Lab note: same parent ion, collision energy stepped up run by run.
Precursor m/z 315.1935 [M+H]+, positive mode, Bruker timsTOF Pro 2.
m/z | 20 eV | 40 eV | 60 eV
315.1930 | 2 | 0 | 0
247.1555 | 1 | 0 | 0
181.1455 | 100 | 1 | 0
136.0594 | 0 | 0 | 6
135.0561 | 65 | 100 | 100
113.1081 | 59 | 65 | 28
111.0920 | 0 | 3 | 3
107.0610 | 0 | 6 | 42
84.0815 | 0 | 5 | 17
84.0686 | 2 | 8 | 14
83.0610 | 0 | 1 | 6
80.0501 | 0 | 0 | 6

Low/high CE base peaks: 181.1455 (C9H17N4+) / 135.0561 (C7H7N2O+).
Anyone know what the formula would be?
C16H22N6O
Predicted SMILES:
CCN1CCN(C(=O)Nc2cnccc2C)CC1c1ncc[nH]1
